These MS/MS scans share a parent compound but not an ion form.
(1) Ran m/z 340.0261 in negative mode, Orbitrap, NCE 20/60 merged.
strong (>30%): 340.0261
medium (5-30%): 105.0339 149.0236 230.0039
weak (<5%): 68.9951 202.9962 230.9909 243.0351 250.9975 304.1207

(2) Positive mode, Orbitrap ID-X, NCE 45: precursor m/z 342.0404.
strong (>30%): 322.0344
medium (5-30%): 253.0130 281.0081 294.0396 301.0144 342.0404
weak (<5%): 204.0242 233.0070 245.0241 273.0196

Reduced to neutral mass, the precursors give 341.0334 from 340.0261 as [M-H]-; 341.0331 from 342.0404 as [M+H]+.
{"formula": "C15H10F3NO3S", "fragments": "from the [M-H]- precursor, 243.0351 C13H9NO2S-, 68.9951 CF3-", "smiles": "Cc1nc(-c2c(C(F)(F)F)oc3cc(O)cc(C)c3c2=O)cs1"}
